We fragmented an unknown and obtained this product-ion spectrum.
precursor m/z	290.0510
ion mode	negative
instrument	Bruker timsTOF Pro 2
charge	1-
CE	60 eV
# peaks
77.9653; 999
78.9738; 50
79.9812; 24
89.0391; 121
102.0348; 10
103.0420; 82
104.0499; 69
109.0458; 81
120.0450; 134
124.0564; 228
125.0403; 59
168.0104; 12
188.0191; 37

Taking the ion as [M-H]-, the neutral mass is 290.0510 + 1.0073 = 291.0583 Da.
Mass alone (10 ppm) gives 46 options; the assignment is C11H14FNO5S, error +2.1 ppm, RDBE 5.
Going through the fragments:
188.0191 C7H7FNO2S-, loss of C4H6O3
109.0458 C7H6F-, loss of C4H7NO5S
103.0420 C4H7O3-, loss of C7H6FNO2S
89.0391 C7H5-, loss of C4H8FNO5S
78.9738 HNO2S-, loss of C11H12FO3
77.9653 NO2S-, loss of C11H13FO3
Structural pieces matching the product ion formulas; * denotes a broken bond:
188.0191 *NS(=O)(=O)c1cccc(C)c1F
109.0458 *c1cccc(C)c1F
103.0420 *CC(C)(O)C(=O)O
89.0391 *c1cccc(C)c1*
Result: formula C11H14FNO5S, SMILES Fc1c(C)cccc1S(=O)(=O)NCC(C)(O)C(=O)O
